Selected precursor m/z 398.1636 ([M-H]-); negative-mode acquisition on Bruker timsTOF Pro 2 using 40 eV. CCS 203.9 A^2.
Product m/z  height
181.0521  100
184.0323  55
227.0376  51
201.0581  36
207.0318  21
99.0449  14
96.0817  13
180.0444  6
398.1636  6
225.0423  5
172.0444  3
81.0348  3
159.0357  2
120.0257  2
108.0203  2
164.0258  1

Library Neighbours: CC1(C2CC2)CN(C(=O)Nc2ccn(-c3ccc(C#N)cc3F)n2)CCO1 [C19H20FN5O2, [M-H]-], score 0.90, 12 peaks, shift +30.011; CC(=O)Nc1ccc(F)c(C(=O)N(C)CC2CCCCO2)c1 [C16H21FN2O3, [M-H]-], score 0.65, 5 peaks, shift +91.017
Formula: C20H22FN5O3
Groups: nitrile; urea; benzene ring; morpholine; pyrazole; aryl fluoride
Smiles: CC1CN(C(=O)Nc2ccn(-c3ccc(C#N)cc3F)n2)CC2(CCOC2C)O1
Name: N-[1-(4-cyano-2-fluorophenyl)-1H-pyrazol-3-yl]-1,7-dimethyl-2,6-dioxa-9-azaspiro[4.5]decane-9-carboxamide
